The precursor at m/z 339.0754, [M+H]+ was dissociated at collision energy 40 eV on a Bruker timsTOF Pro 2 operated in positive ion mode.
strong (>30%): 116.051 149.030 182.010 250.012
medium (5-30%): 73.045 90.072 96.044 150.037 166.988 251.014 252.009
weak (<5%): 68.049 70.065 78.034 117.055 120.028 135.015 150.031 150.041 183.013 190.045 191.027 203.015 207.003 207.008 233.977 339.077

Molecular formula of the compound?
C14H15FN4OS2
Structural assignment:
CSc1ccc(-c2nsc(NC(=O)N3CCC(F)C3)n2)cc1
Identify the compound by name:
(3S)-3-fluoro-N-{3-[4-(methylsulfanyl)phenyl]-1,2,4-thiadiazol-5-yl}pyrrolidine-1-carboxamide
